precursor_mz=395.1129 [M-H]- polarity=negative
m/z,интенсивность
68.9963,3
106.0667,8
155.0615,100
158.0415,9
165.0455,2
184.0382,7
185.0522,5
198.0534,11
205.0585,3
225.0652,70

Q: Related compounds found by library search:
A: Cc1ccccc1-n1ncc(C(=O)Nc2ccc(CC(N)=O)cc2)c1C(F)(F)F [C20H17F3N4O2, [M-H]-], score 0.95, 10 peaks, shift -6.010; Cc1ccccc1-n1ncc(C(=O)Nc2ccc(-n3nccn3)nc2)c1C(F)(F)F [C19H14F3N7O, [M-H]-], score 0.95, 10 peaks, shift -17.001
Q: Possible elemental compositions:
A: C21H15F3N4O (+1.0 ppm), C11H24F3N4O4PS (-1.6 ppm), C11H19F2N8O4P (-8.4 ppm), C13H24F4N2O3S2 (+9.4 ppm); 171 CHNOPSFCl formulas within 10 ppm
Q: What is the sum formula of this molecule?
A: C21H15F3N4O
Q: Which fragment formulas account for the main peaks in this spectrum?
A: 225.0652 C11H8F3N2-; 185.0522 C11H6FN2-; 155.0615 C10H7N2-
Q: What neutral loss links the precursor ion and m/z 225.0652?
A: C10H6N2O
Q: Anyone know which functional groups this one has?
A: amide, benzene ring, pyridine, pyrazole, trifluoromethyl
Q: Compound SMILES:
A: Cc1ccccc1-n1ncc(C(=O)Nc2ccc3ncccc3c2)c1C(F)(F)F
Q: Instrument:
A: Bruker timsTOF Pro 2
Q: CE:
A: 40 eV
Q: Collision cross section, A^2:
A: 194.7
